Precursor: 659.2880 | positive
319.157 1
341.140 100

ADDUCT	[2M+Na]+
FORMULA	C16H19FN4O2
PRECURSOR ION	C32H38F2N8NaO4+
RDBE	9
INSTRUMENT	Bruker timsTOF Pro 2
COLLISION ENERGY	40 eV
CCS	251.5
